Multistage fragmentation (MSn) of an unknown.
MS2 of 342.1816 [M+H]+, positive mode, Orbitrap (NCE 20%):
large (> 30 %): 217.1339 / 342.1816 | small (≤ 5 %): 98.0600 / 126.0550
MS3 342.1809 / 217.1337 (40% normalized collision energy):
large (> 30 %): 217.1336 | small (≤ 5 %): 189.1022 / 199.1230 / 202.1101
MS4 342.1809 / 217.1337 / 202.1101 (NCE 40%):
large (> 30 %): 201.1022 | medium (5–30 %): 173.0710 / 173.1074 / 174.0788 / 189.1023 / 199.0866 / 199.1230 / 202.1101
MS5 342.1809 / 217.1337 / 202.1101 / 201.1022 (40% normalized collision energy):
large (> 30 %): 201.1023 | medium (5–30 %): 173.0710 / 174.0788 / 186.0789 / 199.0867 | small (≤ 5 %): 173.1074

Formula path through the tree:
C19H24N3O3+, minus C6H7NO2 gives C13H17N2O+, minus CH3 gives C12H14N2O+, minus H gives C12H13N2O+
formula	C19H23N3O3
class	Carboxylic acids and derivatives / Amino acids, peptides, and analogues
name	Coluracetam
smiles	Cc1oc2nc3c(c(NC(=O)CN4CCCC4=O)c2c1C)CCCC3
